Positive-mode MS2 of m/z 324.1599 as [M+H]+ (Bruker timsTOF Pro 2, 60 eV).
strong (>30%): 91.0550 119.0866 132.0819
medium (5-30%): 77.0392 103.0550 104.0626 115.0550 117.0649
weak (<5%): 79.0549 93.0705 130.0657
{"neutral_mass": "323.1521", "formula": "C20H21NO3", "fragments": "132.0819 C9H10N+; 130.0657 C9H8N+; 119.0866 C9H11+; 115.0550 C9H7+; 104.0626 C8H8+; 103.0550 C8H7+; 91.0550 C7H7+; 77.0392 C6H5+", "smiles": "c1c(C)ccc(C)c1CC(=O)N1CCC(C(=O)O)c2ccccc21"}
